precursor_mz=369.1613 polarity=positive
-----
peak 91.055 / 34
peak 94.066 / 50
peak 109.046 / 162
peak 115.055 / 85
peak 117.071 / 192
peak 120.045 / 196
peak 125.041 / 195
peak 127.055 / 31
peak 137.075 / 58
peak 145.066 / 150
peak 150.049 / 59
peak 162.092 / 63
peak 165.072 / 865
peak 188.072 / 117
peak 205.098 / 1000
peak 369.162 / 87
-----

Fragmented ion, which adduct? [M+H]+. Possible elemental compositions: C15H26ClF5O2 (-0.3 ppm), C21H21FN2O3 (+1.1 ppm), C11H22F2N8O2S (-3.9 ppm); 85 CHNOPSFCl formulas within 10 ppm. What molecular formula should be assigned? C21H21FN2O3. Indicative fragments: 109.046 = fluorobenzyl. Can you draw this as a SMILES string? O=C(NC1CCCOc2c(F)cccc21)c1ccc(NC(=O)C2CC2)cc1. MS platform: Bruker timsTOF Pro 2. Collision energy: 20/40/60 eV combined. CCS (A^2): 196.4.
